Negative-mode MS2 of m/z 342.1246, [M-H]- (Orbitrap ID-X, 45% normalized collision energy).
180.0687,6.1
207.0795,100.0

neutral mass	343.1321
formula	C21H17N3O2
smiles	c1cc(NCc2ccc3c(c2)OCO3)cc(-c2nc3ccccc3[nH]2)c1
